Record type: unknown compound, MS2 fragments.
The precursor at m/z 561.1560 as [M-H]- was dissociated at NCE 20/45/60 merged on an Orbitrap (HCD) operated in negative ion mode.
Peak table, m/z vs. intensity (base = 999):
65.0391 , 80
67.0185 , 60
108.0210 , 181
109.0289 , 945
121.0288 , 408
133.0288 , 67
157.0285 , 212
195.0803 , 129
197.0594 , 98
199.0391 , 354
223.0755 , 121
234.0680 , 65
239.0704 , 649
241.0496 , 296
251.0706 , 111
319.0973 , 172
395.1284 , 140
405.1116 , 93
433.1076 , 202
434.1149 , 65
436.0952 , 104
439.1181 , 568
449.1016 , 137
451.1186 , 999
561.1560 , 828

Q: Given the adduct [M-H]-, what is the neutral mass? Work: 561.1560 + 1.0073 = 562.1633 Da.
Tolerance 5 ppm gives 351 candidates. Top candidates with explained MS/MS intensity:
C27H26N6O6S -0.3 ppm, 100%
C29H23N8O3P +0.4 ppm, 100%
C34H26O8 +0.9 ppm, 100%
Candidate C34H26O8 preferred (+0.9 ppm, RDBE 22); candidates such as C27H26N6O6S achieve the same coverage only with more heteroatom kinds.
Peak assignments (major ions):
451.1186 C28H19O6-, loss of C6H6O2
439.1181 C27H19O6-, loss of C7H6O2
433.1076 C28H17O5-, loss of C6H8O3
241.0496 C14H9O4-, loss of C20H16O4
239.0704 C15H11O3-, loss of C19H14O5
199.0391 C12H7O3-, loss of C22H18O5
121.0288 C7H5O2-, loss of C27H20O6
109.0289 C6H5O2-, loss of C28H20O6
108.0210 C6H4O2-, loss of C28H21O6
Cleaved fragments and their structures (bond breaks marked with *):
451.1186 *C12Oc3cc(O)ccc3C3CC(C)=CC(c4c(O)cc(-c5cc6ccc(O)cc6o5)cc4O1)C32
439.1181 *C1=CC2c3c(O)cc(-c4cc5ccc(O)cc5o4)cc3OC3(*)Oc4cc(O)ccc4C(C1)C23
241.0496 *Oc1cc(-c2cc3ccc(O)cc3o2)cc(O)c1*
109.0289 *c1ccc(O)cc1O
State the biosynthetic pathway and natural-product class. Shikimates and Phenylpropanoids; Isoflavonoids
These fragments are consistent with Albanol A, C34H26O8 (CC1=CC2c3c(O)cc(-c4cc5ccc(O)cc5o4)cc3OC3(c4ccc(O)cc4O)Oc4cc(O)ccc4C(C1)C23).
